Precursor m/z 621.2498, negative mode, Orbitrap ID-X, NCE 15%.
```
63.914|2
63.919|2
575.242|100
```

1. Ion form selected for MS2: [M+HCOO]-
2. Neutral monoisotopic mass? 576.2519
3. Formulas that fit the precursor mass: C30H36N6O4S (-0.5 ppm), C25H43ClF2O10 (+0.5 ppm), C23H41F4N4O4PS (-1.1 ppm), C26H39ClF2N4O6 (-1.8 ppm), C38H37FO2S (+3.1 ppm); 247 CHNOPSFCl formulas within 5 ppm
4. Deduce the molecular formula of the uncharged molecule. C30H36N6O4S
5. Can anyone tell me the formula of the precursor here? C31H37N6O6S-
6. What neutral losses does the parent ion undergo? CH2O2 (formic acid from the adduct) to 575.242
7. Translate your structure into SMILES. CCOC(=O)c1cccc(NC(=O)CCCCCCCSc2nnc(Cc3nn(C)c(=O)c4ccccc34)n2C)c1
8. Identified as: IL-15-IN-1
